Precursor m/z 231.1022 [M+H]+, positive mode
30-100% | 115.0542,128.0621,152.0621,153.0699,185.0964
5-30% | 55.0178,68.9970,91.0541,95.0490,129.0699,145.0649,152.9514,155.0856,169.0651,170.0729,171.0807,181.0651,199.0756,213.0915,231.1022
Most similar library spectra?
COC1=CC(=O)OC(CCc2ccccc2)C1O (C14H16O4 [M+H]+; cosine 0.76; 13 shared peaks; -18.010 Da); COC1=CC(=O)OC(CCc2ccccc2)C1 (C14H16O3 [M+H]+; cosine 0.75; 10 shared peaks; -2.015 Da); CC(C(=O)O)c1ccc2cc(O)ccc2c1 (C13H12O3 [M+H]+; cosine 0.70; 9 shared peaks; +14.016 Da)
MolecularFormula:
C14H14O3
Assign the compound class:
Kavalactones
Natural-product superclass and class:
Shikimates and Phenylpropanoids; Styrylpyrones; Kavalactones and derivatives
SMILES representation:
c1cccc(C=CC2CC(OC)=CC(=O)O2)c1
Q: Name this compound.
Kawain
From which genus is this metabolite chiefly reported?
Piper
MS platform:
Orbitrap ID-X
CE:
merged NCE 15/20/60
